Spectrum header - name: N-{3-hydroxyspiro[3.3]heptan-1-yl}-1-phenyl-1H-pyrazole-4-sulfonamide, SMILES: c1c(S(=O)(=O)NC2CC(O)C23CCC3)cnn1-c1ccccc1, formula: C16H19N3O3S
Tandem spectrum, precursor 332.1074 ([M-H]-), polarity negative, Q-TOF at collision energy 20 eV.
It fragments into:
mz:77.9649 int:5
mz:143.0607 int:9
mz:207.0238 int:2
mz:222.0341 int:100
mz:332.1074 int:20
CCS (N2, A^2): 185.7
